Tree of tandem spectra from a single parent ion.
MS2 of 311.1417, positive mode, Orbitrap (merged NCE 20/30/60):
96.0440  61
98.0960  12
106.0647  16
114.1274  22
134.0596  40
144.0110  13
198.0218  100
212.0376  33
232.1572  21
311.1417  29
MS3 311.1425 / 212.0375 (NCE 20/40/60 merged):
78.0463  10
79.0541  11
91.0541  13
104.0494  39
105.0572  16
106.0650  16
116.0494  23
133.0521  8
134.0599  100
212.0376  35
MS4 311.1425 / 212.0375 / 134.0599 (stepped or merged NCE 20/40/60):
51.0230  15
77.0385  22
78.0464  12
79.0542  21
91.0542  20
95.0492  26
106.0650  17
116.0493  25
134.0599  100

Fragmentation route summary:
C15H23N2O3S+, minus C6H13N gives C9H10NO3S+
Question: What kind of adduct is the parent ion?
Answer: [M+H]+
Question: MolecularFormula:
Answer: C15H22N2O3S
Question: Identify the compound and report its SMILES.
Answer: C1CCCCC1N(C)C(=O)C(C)S(=O)(=O)c1ccccn1
